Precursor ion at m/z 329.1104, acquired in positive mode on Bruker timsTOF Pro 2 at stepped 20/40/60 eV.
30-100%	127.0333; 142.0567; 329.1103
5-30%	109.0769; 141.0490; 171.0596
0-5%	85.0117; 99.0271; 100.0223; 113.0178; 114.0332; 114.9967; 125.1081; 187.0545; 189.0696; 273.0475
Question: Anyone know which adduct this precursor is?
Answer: [M+H]+
Question: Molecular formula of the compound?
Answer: C13H20N4O2S2
Question: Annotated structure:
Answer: CCc1nc(NS(=O)(=O)c2cn(CC(C)C)cn2)sc1C
